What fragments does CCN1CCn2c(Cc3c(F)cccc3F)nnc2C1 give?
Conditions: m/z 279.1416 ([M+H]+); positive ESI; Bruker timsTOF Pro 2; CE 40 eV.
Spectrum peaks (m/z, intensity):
72.081 4
84.081 14
127.036 100
133.045 3
140.044 3
154.047 38
196.068 3
208.068 26
222.084 13
249.096 2
279.142 9
